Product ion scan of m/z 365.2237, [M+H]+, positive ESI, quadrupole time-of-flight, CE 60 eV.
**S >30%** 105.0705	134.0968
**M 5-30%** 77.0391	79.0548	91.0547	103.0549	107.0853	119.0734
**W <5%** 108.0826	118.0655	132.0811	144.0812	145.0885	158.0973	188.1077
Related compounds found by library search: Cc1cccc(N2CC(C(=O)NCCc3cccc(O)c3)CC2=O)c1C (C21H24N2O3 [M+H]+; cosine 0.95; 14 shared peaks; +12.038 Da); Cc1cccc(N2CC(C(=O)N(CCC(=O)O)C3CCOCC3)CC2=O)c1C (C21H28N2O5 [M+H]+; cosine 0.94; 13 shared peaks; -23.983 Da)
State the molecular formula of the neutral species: C23H28N2O2
Annotated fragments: 134.0968 C9H12N+; 105.0705 C8H9+; 103.0549 C8H7+; 91.0547 C7H7+; 77.0391 C6H5+
Which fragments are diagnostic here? 91.0547 = benzyl/tropylium, 77.0391 = phenyl
Compound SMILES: Cc1cccc(N2CC(C(=O)Nc3c(C)cccc3C(C)C)CC2=O)c1C
